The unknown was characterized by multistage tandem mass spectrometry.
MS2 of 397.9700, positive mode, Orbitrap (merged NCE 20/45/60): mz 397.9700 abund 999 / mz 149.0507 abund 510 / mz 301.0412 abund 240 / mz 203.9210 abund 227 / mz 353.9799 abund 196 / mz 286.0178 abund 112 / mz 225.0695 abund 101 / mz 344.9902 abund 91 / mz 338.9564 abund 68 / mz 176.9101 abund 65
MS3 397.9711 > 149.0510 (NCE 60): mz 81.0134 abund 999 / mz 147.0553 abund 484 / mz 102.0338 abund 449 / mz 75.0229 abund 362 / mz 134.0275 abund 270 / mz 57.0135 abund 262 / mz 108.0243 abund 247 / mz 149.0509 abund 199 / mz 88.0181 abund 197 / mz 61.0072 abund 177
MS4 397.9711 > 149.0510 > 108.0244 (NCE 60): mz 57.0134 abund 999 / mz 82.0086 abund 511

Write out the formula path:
C15H11BrClFN3O2+ -(C7H5BrClNO2)-> C8H6FN2+ -(C2H3N)-> C6H3FN+
Question: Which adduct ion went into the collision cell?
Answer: [M+H]+
Question: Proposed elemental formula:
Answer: C15H10BrClFN3O2
Question: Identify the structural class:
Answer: Benzene and substituted derivatives / Benzoic acids and derivatives
Question: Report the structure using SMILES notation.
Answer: n1(C)cnc2c(F)c(Nc3ccc(Br)cc3Cl)c(C(=O)O)cc21
